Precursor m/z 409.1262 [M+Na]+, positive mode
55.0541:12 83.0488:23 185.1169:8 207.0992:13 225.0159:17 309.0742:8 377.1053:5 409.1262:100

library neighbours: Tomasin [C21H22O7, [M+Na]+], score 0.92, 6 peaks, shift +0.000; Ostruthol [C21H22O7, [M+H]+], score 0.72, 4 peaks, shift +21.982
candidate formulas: C16H19N8O2P (+0.3 ppm), C14H22N6O5S (-0.7 ppm), C17H18F4N4O2 (+1.0 ppm), C21H22O7 (+1.1 ppm), C22H23FO3S (+4.6 ppm); 63 CHNOPSFCl formulas within 5 ppm
formula: C21H22O7
rdbe: 11
class: Furanocoumarins
groups: ester, alcohol, benzene ring, furan
smiles: CC=C(C)C(=O)OC(C)(C)C(O)COc1c2occc2cc2ccc(=O)oc12
instrument: Orbitrap ID-X
collision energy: NCE 20/30/60 merged
